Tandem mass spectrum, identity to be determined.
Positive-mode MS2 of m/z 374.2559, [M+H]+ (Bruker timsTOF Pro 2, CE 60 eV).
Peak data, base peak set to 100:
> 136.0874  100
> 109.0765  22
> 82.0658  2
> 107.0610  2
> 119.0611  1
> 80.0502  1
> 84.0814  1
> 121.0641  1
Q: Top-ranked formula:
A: C20H31N5O2
Q: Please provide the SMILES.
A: Cn1ncc2c1CCNC2C(=O)N1CCC(NC(=O)CC2CCCC2)CC1
